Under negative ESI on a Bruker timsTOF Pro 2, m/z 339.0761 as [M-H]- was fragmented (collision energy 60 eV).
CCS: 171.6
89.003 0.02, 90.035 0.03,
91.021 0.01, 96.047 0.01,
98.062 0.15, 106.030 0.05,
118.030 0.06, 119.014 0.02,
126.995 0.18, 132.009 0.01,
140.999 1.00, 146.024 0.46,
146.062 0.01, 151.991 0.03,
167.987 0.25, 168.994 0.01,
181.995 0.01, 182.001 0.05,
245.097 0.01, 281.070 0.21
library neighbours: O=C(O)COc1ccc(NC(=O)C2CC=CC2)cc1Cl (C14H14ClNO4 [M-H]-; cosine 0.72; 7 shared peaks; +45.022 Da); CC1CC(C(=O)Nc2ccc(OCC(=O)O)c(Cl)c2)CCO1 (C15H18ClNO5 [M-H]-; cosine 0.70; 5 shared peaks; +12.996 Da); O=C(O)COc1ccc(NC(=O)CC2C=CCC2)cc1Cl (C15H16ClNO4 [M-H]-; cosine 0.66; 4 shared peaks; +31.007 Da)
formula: C15H17ClN2O5
precursor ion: C15H16ClN2O5-
smiles: C(C(=O)Nc1ccc(OCC(=O)O)c(Cl)c1)N1CCCCC1=O
